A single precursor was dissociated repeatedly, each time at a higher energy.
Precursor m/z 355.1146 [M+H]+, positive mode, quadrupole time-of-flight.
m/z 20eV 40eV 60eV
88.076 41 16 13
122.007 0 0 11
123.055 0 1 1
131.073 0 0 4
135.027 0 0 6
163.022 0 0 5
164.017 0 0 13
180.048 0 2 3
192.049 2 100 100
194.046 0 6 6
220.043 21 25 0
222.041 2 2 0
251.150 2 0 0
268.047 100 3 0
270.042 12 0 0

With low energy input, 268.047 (C12H14NO2S2+) is the prominent product ion; with high energy input, 192.049 (C10H10NOS+) is.
Fragments	268.047 C12H14NO2S2+; 220.043 C11H10NO2S+; 192.049 C10H10NOS+; 164.017 C8H6NOS+; 88.076 C4H10NO+
Formula	C16H22N2O3S2
Smiles	CSCC(=O)Nc1sc2c(c1C(=O)N1CCOCC1)CCCC2
Name	2-(methylsulfanyl)-N-[3-(morpholine-4-carbonyl)-4,5,6,7-tetrahydro-1-benzothiophen-2-yl]acetamide
